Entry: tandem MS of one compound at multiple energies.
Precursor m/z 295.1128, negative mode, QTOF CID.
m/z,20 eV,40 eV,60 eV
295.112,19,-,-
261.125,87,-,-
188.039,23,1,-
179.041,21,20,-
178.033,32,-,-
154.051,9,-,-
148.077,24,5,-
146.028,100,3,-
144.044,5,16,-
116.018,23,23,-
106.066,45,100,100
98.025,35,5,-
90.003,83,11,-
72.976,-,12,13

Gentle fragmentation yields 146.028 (C5H8NO2S-) as the main ion, while stronger fragmentation makes 106.066 (C7H8N-) the main ion.
1. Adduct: [M-H]-
2. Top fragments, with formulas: 188.039 C7H10NO3S-, 179.041 C9H9NOS-, 178.033 C9H8NOS-, 148.077 C9H10NO-, 146.028 C5H8NO2S-, 116.018 C4H6NOS-, 106.066 C7H8N-, 90.003 C2H4NOS-
3. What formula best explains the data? C14H20N2O3S
4. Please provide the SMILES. Cc1ccc(NC(=O)CSCC(=O)NCCCO)cc1
